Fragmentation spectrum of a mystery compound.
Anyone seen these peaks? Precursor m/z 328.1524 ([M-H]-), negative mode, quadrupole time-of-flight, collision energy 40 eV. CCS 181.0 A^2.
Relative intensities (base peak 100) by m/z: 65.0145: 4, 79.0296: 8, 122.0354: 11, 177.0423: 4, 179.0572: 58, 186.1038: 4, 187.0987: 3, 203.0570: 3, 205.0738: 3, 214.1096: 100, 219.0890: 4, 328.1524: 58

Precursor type [M-H]-; M(neutral) = 328.1524 + 1.0073 = 329.1597 Da.
Formula: C15H19N7O2, -1.1 ppm, RDBE 10 (one of 37 candidates at 10 ppm).
Interpretation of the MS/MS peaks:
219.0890 C10H11N4O2-, loss of C5H7N3
179.0572 C7H7N4O2-, loss of C8H11N3
177.0423 C7H5N4O2-, loss of C8H13N3
122.0354 C5H4N3O-, loss of C10H14N4O
79.0296 C4H3N2-, loss of C11H15N5O2
Output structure c1(=O)c(C#N)c(NC2CCc3nc(CC)nn3C2)n(C)c(=O)n1C, formula C15H19N7O2.
